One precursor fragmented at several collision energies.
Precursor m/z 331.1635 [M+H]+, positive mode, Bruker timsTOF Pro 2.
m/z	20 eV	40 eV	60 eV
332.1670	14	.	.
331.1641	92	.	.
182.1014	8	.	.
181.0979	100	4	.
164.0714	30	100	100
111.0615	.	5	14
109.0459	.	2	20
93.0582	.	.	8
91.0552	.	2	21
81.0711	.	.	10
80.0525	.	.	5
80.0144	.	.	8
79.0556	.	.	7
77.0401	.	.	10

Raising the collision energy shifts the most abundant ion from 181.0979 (C9H13N2O2+) to 164.0714 (C9H10NO2+).
{"fragments": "181.0979 C9H13N2O2+; 164.0714 C9H10NO2+", "formula": "C16H21F3N2O2", "smiles": "O=C(NC1CCCC(C(F)(F)F)C1)c1noc2c1CCCCC2"}
